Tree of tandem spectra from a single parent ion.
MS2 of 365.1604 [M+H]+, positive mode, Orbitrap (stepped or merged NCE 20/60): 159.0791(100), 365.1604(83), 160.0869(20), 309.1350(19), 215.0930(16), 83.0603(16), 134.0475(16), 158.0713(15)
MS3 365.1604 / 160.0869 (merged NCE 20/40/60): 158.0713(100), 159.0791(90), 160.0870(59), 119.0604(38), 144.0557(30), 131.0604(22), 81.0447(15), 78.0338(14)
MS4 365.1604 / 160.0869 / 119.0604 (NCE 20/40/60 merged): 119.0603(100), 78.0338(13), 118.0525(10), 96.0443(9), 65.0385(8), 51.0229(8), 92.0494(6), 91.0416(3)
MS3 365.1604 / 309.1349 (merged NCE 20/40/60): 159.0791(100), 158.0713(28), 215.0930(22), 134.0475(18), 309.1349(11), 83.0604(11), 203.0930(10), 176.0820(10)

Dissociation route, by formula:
C20H21N4O3+, minus C11H11NO3 gives C9H10N3+, minus C2H3N gives C7H7N2+
C20H21N4O3+, minus C3H4O gives C17H17N4O2+
{"formula": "C20H20N4O3", "smiles": "Cc1nccn1-c1ccnc(C(=O)NCCc2ccc3c(c2)OCCO3)c1"}
